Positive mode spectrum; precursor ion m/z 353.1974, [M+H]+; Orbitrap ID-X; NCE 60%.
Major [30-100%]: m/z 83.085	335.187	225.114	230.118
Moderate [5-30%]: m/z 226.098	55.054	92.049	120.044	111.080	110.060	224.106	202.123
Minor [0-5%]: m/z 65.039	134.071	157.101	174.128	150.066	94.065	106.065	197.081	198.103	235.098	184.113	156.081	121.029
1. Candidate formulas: C12H26ClFN8O (-0.3 ppm), C20H24N4O2 (+0.6 ppm), C12H25F5N4O2 (+1.0 ppm), C20H32OS2 (+1.9 ppm), C10H25FN10OS (-4.6 ppm); 22 CHNOPSFCl formulas within 5 ppm
2. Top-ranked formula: C20H24N4O2
3. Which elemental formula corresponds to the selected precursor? C20H25N4O2+
4. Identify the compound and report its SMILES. c1cc(NC(=O)C2CCCCC2)cc(C(=O)Nc2cc3n(n2)CCC3)c1
